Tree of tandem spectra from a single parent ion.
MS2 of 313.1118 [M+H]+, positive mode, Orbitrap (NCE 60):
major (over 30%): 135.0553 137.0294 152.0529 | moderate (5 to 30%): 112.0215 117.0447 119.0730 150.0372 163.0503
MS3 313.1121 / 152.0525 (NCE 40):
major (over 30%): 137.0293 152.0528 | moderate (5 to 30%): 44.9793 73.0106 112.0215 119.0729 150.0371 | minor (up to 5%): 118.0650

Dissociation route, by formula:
C16H17N4OS+, minus C8H7N3O gives C8H10NS+
Write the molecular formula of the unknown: C16H16N4OS. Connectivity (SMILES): Cc1csc(C2CCCN2C(=O)c2ccc3cc[nH]c3n2)n1.
